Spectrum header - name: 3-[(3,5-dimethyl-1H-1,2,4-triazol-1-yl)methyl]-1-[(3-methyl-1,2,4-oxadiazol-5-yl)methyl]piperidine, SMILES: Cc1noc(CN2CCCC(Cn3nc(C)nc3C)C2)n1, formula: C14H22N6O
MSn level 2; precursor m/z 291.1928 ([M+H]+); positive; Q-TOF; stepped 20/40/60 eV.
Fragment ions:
{"mzs": [69.045,82.065,94.066,95.073,110.097,136.087,140.082,164.118,194.129,207.161,291.193],
 "intensities": [0.10,0.03,0.02,0.03,0.33,0.03,0.10,0.08,0.13,1.00,0.26],
 "label": ["C3H5N2+","C5H8N+","C6H8N+","C6H9N+","C7H12N+","C7H10N3+","C6H10N3O+","C9H14N3+","C10H16N3O+","C11H19N4+","C14H23N6O+"]}
CCS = 161.6
